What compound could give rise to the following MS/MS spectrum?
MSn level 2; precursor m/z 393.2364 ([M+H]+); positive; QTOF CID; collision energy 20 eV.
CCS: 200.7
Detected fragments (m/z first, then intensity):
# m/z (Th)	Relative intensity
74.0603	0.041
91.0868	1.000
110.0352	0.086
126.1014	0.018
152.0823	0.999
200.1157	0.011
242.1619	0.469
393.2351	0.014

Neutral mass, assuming [M+H]+: 393.2364 - 1.0073 = 392.2291 Da.
Accurate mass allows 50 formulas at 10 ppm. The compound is C17H28N8O3 (+1.8 ppm, 8 rings plus double bonds).
Subformula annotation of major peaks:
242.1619 C10H20N5O2+, loss of C7H9N3O
152.0823 C7H10N3O+, loss of C10H19N5O2
110.0352 C4H4N3O+, loss of C13H25N5O2
91.0868 C3H11N2O+, loss of C14H18N6O2
74.0603 C3H8NO+, loss of C14H21N7O2
Substructures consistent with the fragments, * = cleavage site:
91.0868 *NCC(O)CN*
Assigned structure CC(C)n1nccc1NC(=O)NCC(O)CNC(=O)Nc1ccnn1C(C)C; molecular formula C17H28N8O3.
